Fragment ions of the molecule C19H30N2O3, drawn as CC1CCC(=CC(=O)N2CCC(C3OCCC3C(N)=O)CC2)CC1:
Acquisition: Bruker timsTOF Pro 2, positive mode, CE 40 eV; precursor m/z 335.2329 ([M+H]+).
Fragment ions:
67.055 2
81.071 8
91.055 3
93.071 22
95.086 5
107.086 3
109.102 37
119.086 6
137.097 91
152.108 3
153.092 5
164.108 3
170.118 6
182.118 40
199.145 100
CCS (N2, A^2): 186.4
